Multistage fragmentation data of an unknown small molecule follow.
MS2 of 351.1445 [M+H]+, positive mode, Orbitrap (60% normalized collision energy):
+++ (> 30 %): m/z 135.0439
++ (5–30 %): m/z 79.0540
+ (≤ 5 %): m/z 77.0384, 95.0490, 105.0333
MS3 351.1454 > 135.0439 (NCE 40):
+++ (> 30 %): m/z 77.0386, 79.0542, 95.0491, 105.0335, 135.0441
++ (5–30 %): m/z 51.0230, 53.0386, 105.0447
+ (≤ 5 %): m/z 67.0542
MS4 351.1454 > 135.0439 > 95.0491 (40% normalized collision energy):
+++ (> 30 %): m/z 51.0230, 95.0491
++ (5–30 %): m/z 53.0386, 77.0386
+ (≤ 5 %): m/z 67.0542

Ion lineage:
C19H19N4O3+ -(C11H12N4O)-> C8H7O2+ -(C2O)-> C6H7O+
1. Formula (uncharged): C19H18N4O3
2. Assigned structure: COc1cccc(-c2cc(NCc3ccc4c(c3)OCO4)nc(N)n2)c1
